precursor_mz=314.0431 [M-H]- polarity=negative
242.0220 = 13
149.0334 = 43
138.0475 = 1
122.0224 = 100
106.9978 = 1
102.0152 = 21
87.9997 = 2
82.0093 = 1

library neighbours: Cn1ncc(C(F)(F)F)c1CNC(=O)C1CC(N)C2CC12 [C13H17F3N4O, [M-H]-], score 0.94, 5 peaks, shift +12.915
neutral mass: 315.0501
formula: C9H12F3N3O4S
groups: carboxylic acid, sulfonamide, pyrazole, trifluoromethyl
smiles: CC(C(=O)O)N(C)S(=O)(=O)c1c(C(F)(F)F)cnn1C
instrument: Bruker timsTOF Pro 2
collision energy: 40 eV
ccs: 166.6
